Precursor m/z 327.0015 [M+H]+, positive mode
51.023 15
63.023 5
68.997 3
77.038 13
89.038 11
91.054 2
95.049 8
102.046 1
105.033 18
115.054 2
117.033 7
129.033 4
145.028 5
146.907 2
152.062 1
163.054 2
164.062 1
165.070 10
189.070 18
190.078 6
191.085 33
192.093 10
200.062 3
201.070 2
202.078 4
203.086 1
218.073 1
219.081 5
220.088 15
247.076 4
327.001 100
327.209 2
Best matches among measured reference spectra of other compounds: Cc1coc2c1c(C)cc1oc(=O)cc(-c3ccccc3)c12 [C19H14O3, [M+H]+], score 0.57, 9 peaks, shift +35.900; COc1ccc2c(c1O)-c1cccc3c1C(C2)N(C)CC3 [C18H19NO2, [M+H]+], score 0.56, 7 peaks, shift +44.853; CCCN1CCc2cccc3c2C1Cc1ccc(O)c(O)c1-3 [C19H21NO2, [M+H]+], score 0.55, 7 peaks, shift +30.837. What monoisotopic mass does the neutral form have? 325.9942. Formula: C17H11BrO2. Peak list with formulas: 220.088 C16H12O+, 219.081 C16H11O+, 77.038 C6H5+. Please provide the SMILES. O=c1cc(-c2ccccc2)oc(-c2ccccc2)c1Br. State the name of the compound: 3-bromo-2,6-diphenyl-4H-pyran-4-one. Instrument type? Orbitrap ID-X, MSn scans merged into one pseudo-MS2. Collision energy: NCE 20/40/60 merged.
